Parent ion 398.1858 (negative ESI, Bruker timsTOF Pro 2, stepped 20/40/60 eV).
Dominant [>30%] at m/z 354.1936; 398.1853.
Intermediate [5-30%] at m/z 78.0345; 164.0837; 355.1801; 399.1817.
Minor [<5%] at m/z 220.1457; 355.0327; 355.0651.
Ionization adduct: [M-H]-. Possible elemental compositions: C12H27ClFN9O3 (+5.3 ppm), C20H25N5O4 (+6.1 ppm), C20H33NO3S2 (+7.2 ppm); 81 CHNOPSFCl formulas within 10 ppm. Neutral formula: C20H25N5O4. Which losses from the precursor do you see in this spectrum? CHNO (isocyanic acid) to 355.1801, CO2 (carbon dioxide) to 354.1936. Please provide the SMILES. CC(C)(C)N1C(=O)CC(CNC(=O)c2cncc(C(=O)O)c2)C1c1cnn(C)c1.
